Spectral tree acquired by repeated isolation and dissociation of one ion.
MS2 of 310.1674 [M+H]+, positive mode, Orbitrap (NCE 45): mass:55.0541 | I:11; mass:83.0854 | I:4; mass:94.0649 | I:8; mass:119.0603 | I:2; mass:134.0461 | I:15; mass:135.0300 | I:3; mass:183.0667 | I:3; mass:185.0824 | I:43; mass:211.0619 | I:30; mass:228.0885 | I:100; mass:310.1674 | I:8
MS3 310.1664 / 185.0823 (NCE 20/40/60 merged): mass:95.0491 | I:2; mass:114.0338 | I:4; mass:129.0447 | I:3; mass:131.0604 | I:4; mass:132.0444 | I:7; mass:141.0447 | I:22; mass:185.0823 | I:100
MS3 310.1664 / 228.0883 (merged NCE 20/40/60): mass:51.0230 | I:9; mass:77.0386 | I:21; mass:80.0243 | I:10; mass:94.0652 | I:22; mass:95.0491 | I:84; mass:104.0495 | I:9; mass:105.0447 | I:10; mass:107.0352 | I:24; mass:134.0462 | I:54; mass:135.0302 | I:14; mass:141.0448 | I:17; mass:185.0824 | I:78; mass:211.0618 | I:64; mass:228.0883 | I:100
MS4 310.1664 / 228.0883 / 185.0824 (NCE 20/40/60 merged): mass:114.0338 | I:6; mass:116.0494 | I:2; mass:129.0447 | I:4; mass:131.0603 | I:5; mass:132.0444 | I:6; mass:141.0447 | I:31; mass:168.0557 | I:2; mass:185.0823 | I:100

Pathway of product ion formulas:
C17H20N5O+, minus C7H11NO gives C10H9N4+
C17H20N5O+, minus C6H10 gives C11H10N5O+, minus CHNO gives C10H9N4+
1. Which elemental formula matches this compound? C17H19N5O
2. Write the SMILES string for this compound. c1ccc(Oc2nc(NC3CCCCC3)c3[nH]cnc3n2)cc1
